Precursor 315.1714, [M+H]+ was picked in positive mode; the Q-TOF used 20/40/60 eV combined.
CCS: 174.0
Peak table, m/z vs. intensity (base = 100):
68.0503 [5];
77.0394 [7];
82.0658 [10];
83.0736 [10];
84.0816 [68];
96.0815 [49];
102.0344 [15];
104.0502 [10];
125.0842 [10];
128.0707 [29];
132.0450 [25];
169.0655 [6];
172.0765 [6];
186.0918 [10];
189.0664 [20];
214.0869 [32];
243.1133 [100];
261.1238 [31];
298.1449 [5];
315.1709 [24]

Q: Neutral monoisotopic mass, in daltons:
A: 314.1630
Q: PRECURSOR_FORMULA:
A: C18H23N2O3+
Q: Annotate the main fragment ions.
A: 243.1133 C14H15N2O2+, 96.0815 C6H10N+, 84.0816 C5H10N+
Q: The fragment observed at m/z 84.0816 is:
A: C5H10N+
Q: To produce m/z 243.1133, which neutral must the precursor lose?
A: C4H8O
Q: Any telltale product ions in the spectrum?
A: 84.0816 = tetrahydropyridinium (piperidine type)
Q: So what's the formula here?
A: C18H22N2O3
Q: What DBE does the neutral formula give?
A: 9
Q: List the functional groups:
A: amide; nitrile; benzene ring; piperidine
Q: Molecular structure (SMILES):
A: N#Cc1ccccc1OCC(=O)N1CCCC(OCC2CC2)C1
